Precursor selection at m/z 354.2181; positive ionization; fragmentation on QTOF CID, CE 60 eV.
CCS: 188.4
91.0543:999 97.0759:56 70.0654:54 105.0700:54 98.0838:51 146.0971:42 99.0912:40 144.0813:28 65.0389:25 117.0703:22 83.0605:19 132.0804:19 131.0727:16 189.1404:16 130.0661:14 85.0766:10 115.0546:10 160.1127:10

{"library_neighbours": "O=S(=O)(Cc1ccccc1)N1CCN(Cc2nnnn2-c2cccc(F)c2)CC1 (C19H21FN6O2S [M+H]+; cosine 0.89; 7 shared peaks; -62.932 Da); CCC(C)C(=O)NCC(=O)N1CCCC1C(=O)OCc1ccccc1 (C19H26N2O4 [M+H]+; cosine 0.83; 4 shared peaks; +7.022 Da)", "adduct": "[M+H]+", "candidate_formulas": "C21H27N3O2 (+1.4 ppm), C13H31N5O4S (+3.3 ppm), C20H32ClNO2 (-3.8 ppm); 32 CHNOPSFCl formulas within 10 ppm", "formula": "C21H27N3O2", "precursor_ion": "C21H28N3O2+", "fragments": "146.0971 C10H12N+; 105.0700 C8H9+; 99.0912 C5H11N2+; 98.0838 C5H10N2+; 97.0759 C5H9N2+; 91.0543 C7H7+; 70.0654 C4H8N+", "groups": "amide, tertiary amine, benzene ring, piperazine", "smiles": "CCOc1ccccc1NC(=O)CN1CCN(Cc2ccccc2)CC1", "name": "2-(4-benzylpiperazin-1-yl)-N-(2-ethoxyphenyl)acetamide"}
